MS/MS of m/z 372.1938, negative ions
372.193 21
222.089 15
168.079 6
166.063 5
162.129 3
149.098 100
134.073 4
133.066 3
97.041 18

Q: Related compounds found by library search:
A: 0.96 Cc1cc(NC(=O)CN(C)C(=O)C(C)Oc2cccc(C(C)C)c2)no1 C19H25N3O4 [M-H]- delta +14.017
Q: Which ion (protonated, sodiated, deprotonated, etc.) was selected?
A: [M-H]-
Q: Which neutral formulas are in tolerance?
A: C20H27N3O4 (+2.5 ppm), C15H25F2N7O2 (-7.2 ppm), C17H29ClFN5O (-9.1 ppm); 53 CHNOPSFCl formulas within 10 ppm
Q: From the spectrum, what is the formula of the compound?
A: C20H27N3O4
Q: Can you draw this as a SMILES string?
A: C(C)(C)(C)c1ccc(OC(C)C(=O)N(C)CC(=O)Nc2cc(C)on2)cc1
Q: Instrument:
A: Bruker timsTOF Pro 2
Q: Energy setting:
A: stepped 20/40/60 eV
Q: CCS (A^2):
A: 198.9
